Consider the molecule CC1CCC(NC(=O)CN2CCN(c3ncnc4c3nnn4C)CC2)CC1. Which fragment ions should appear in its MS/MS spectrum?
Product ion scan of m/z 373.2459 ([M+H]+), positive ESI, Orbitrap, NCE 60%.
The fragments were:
strong (>30%): 82.065 [C5H8N+] 134.058 149.082 160.074 177.088 [C7H9N6+] 203.104 [C9H11N6+]
medium (5-30%): 175.098 191.042
